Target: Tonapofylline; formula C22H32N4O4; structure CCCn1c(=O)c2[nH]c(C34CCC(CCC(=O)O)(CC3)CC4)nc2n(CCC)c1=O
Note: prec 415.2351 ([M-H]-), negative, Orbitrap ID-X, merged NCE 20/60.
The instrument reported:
Tall (over 30%) at m/z 415.2333 [C22H31N4O4-].
Medium (5 to 30%) at m/z 289.1420 / 330.1807 / 357.1550 [C18H21N4O4-] / 372.1786 [C19H24N4O4-] / 373.1865 [C19H25N4O4-].
Short (up to 5%) at m/z 206.1177 / 288.1341 / 299.1497 [C16H19N4O2-] / 315.1441 [C16H19N4O3-] / 343.1393 [C17H19N4O4-].
